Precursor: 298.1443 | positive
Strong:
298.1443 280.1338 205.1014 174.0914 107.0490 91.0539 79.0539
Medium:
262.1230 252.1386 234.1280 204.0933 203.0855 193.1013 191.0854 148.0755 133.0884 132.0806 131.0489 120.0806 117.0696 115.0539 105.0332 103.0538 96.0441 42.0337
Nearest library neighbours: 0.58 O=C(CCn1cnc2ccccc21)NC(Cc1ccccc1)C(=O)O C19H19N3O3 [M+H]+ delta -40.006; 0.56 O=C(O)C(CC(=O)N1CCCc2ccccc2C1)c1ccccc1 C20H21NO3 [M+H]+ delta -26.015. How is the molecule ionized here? [M+H]+. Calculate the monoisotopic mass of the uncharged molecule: 297.1365. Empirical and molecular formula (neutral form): C18H19NO3. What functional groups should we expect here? lactam, alcohol, benzene ring. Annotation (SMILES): CN1C(=O)C(O)C(c2ccccc2)C1C(O)c1ccccc1. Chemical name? L-Clausenamide. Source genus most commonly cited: Clausena. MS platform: Orbitrap ID-X. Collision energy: stepped or merged NCE 20/30/60.
